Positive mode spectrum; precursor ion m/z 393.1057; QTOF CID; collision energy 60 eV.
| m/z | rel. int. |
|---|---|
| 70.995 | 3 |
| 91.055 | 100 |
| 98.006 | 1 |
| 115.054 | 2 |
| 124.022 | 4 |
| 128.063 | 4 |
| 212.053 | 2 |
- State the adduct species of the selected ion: [M+H]+
- what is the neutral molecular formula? C17H20N4O3S2
- Elucidated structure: c1cccc(Cn2c(C)nnc2S(=O)(=O)Cc2csc(C(C)OC)n2)c1
- Name: 4-benzyl-3-{[2-(1-methoxyethyl)-1,3-thiazol-4-yl]methanesulfonyl}-5-methyl-4H-1,2,4-triazole
